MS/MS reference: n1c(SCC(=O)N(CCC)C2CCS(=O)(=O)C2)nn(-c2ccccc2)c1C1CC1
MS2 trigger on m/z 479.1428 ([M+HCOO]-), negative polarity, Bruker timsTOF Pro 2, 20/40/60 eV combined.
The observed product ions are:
major (above 30% of base peak):
315.128 [C16H19N4OS-], 216.060 [C11H10N3S-], 200.084
moderate (5-30%):
241.147, 241.144, 117.047
minor (below 5%):
109.013
